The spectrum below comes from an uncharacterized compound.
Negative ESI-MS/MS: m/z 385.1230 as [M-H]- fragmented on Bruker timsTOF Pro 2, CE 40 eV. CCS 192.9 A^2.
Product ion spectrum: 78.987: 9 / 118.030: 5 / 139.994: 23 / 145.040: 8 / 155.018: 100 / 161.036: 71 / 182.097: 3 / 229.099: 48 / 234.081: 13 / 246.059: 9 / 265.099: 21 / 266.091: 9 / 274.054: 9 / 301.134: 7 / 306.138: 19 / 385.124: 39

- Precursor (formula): C20H21N2O4S-
- Identify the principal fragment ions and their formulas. 306.138 C19H18N2O2-; 274.054 C14H12NO3S-; 265.099 C16H13N2O2-; 246.059 C13H12NO2S-; 229.099 C13H13N2O2-; 161.036 C8H5N2O2-; 155.018 C7H7O2S-; 139.994 C6H4O2S-
- Molecular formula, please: C20H22N2O4S
- Note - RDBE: 11
- Common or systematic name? N-[2-(cyclopentylcarbamoyl)phenyl]-4-methanesulfonylbenzamide
- Suggested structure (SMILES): CS(=O)(=O)c1ccc(C(=O)Nc2ccccc2C(=O)NC2CCCC2)cc1
